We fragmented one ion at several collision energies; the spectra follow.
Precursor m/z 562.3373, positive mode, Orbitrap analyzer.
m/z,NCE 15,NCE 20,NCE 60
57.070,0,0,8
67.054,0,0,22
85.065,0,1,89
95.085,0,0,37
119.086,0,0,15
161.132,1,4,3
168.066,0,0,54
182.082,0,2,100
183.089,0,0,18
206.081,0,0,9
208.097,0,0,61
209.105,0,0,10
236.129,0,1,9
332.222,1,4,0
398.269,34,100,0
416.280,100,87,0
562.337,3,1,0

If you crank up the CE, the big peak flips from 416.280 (C25H38NO4+) to 182.082 (C9H12NO3+).
Adduct	[M+H]+
Formula	C31H47NO8
Smiles	CC=C(C)C(O)C(C)C=C(C)C=CCC(C)=CCc1nc(OC)c(OC)c(OC2OC(C)C(O)C(O)C2O)c1C
Name	3'-Deoxytalopiericidin A1
